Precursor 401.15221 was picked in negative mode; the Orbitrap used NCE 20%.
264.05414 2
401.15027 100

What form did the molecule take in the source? [M-H]-. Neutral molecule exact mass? 402.1598. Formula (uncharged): C23H27ClO4. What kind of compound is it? Organic oxygen compounds > Organooxygen compounds > Carbonyl compounds. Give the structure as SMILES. CC(C=CC1(C)C(C)C=CC(=O)C1C)=CCc1c(O)c(Cl)c(C)c(C=O)c1O. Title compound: Ilicicolin E.
